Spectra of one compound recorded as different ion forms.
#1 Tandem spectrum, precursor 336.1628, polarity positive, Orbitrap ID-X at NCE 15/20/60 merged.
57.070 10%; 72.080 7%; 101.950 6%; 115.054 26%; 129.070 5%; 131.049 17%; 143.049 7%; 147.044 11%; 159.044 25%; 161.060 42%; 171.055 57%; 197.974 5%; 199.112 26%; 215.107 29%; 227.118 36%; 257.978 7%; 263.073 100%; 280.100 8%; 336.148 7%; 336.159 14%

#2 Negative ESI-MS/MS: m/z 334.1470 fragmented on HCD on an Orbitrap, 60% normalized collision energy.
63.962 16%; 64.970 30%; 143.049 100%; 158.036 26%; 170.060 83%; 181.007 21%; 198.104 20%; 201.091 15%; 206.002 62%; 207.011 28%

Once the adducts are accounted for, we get 335.1555 from 336.1628 as [M+H]+; 335.1543 from 334.1470 as [M-H]-.
Formula: C18H25NO3S
Fragments: from the [M+H]+ precursor, 280.100 C14H18NO3S+, 263.073 C14H15O3S+, 199.112 C14H15O+, 115.054 C9H7+, 57.070 C4H9+
Smiles: CCCCOc1ccc2cc(S(=O)(=O)NCC(C)C)ccc2c1
